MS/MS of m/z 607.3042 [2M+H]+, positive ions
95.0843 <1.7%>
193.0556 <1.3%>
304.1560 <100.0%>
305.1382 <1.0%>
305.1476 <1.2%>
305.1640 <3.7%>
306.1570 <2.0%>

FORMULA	C17H21NO4
PRECURSOR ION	C34H43N2O8+
GROUPS	amide; methoxy; benzene ring
SMILES	COc1cc(C(=O)NC(C2CC2)C2CC2)cc2c1OCCO2
INSTRUMENT	Bruker timsTOF Pro 2
COLLISION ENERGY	20 eV
CCS	244.1
